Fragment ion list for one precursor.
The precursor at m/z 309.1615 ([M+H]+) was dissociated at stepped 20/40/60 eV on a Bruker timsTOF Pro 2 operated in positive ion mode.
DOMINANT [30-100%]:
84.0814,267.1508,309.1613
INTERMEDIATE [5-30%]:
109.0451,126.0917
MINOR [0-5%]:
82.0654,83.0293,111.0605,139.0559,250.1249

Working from [M+H]+: M = 309.1615 - 1.0073 = 308.1542 Da.
Candidates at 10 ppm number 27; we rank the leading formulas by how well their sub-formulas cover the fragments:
C9H21FN8OS -0.3 ppm, 100%
C16H21FN2O3 +2.0 ppm, 100%
C10H22FN6O2P +5.3 ppm, 100%
C9H18F2N8O2 +7.0 ppm, 100%
Fragments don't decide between C16H21FN2O3 and C9H18F2N8O2 here. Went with C16H21FN2O3 (+2.0 ppm, RDBE 7).
Identify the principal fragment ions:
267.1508 C14H20FN2O2+, loss of ketene (C2H2O)
139.0559 C8H8FO+, loss of C8H14N2O2
126.0917 C7H12NO+, loss of C9H10FNO2
109.0451 C7H6F+, loss of C9H16N2O3; fluorobenzyl
84.0814 C5H10N+, loss of C11H12FNO3; tetrahydropyridinium (piperidine type)
Cleavage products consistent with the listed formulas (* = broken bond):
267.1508 *N1CCC(NC(=O)COc2ccc(C)c(F)c2)CC1
139.0559 *COc1ccc(C)c(F)c1
126.0917 *C1CCN(C(C)=O)CC1
109.0451 *c1ccc(C)c(F)c1
Compound: CC(=O)N1CCC(NC(=O)COc2ccc(C)c(F)c2)CC1; Formula: C16H21FN2O3
